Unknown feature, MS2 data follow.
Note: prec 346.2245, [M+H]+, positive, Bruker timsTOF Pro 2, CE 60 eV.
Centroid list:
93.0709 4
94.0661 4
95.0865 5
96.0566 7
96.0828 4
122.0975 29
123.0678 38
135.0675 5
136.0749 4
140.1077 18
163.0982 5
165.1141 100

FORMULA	C18H27N5O2
SMILES	CC(=O)N1CCC(CCC(=O)Nc2cncnc2N2CCCC2)CC1
NAME	3-(1-acetylpiperidin-4-yl)-N-[4-(pyrrolidin-1-yl)pyrimidin-5-yl]propanamide
